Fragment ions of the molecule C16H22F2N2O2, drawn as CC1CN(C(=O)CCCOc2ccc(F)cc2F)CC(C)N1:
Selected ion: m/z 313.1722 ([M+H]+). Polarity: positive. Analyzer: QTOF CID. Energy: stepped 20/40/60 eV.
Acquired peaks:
98.0968/13; 99.0681/2; 101.0200/3; 113.0201/3; 113.1077/6
115.0356/2; 115.1233/100; 129.0151/5; 143.0306/7; 157.0465/8
183.1495/27; 199.0569/14; 256.1147/15; 296.1460/7; 313.1725/92
CCS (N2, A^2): 166.6
